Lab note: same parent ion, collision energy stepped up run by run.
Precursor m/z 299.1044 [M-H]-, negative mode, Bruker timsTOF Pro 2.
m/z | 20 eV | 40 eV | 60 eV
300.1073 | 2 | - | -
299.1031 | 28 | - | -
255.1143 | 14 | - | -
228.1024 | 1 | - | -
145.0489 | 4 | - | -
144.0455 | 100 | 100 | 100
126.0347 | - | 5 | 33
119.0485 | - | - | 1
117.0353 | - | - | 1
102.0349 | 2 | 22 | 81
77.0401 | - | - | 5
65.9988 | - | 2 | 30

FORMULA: C16H16N2O4
SMILES: n1oc(-c2ccccc2)cc1C(=O)N1CCCCC1C(=O)O
